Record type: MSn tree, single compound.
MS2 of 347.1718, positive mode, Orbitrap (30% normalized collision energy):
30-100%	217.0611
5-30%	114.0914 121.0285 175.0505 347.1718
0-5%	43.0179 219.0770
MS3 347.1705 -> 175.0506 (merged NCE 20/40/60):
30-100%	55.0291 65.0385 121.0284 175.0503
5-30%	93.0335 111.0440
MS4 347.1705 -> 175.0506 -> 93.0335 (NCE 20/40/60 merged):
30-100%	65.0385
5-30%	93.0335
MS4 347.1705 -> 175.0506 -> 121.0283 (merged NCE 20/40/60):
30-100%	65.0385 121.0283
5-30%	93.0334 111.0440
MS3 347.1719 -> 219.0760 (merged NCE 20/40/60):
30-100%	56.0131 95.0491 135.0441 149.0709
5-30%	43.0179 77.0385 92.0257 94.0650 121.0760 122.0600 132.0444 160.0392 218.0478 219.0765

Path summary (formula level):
C17H23N4O4+ -(C8H16N2O2)-> C9H7N2O2+ -(C3H2N2O)-> C6H5O+
C17H23N4O4+ -(C8H16N2O2)-> C9H7N2O2+ -(C2H2N2)-> C7H5O2+
C17H23N4O4+ -(C6H12N2O)-> C11H11N2O3+
Adduct	[M+H]+
Formula	C17H22N4O4
Smiles	c1ccc(C(=O)NCC2CN(C)CCO2)c(OCc2noc(C)n2)c1
